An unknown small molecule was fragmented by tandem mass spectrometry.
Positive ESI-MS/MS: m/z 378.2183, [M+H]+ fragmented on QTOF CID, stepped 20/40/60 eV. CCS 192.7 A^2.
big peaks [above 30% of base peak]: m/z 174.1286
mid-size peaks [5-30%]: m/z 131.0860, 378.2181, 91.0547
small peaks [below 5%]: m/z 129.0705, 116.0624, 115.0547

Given [M+H]+, one obtains M = 378.2183 - 1.0073 = 377.2110 Da.
43 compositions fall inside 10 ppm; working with C23H27N3O2 (+1.8 ppm; RDBE 12).
How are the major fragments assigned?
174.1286 C12H16N+, loss of C11H12N2O2
131.0860 C10H11+, loss of C13H17N3O2
129.0705 C10H9+, loss of C13H19N3O2
91.0547 C7H7+, loss of C16H21N3O2; benzyl/tropylium
Which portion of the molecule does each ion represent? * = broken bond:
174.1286 *C(C)N1CCC(c2ccccc2)C1
131.0860 *CCC(C*)c1ccccc1
129.0705 *CCC(C*)c1ccccc1
91.0547 *C(*)c1ccccc1
This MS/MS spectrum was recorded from CC(C(=O)Nc1ccccc1N1CCCC1=O)N1CCC(c2ccccc2)C1, which has the formula C23H27N3O2.
